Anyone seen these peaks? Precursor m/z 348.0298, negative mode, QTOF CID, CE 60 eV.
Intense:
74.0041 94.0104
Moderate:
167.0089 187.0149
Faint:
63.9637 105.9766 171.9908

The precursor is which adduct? [M-H]-. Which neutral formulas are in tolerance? C12H13F2N3O3S2 (+1.3 ppm), C10H14ClF2NO8 (-1.5 ppm), C13H14F2NO4PS (+6.2 ppm), C12H14ClFN3O4P (-6.8 ppm), C10H7N9O4S (+8.3 ppm); 115 CHNOPSFCl formulas within 10 ppm. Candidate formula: C12H13F2N3O3S2. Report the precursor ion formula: C12H12F2N3O3S2-. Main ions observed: 167.0089 C7H4FN2S-, 63.9637 O2S-. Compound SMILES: FC(F)c1nn(C)c2sc(C(=O)NC3CCS(=O)(=O)C3)cc12.
